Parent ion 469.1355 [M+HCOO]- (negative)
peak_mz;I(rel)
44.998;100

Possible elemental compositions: C20H15F3N8 (+0.3 ppm), C24H25ClN2OS (-0.7 ppm), C15H27F3O8S (-1.4 ppm), C12H30FN4O5PS2 (-1.5 ppm); 114 CHNOPSFCl formulas within 5 ppm
Which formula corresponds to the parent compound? C20H15F3N8
Structure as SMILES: Cn1cc2cc(C(F)(F)c3nnc4ccc(-c5cnn(C6CC6)c5)nn34)c(F)cc2n1
Substance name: Bozitinib
Instrument: Orbitrap ID-X
Which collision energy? NCE 60
